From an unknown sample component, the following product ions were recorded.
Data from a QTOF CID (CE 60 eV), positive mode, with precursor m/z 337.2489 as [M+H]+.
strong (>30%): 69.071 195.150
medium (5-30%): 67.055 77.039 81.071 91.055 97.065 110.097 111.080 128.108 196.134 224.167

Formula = C19H32N2O3
Groups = amide
Smiles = CC1(C(=O)NCC2(CNC(=O)C3(C)CCC3)CCOCC2)CCC1
